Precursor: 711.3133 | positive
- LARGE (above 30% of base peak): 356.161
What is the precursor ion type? [2M+H]+
From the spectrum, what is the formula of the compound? C19H21N3O4
Which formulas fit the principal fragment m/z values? 356.161 C19H22N3O4+
Instrument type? Bruker timsTOF Pro 2
Energy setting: 20 eV
CCS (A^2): 266.3
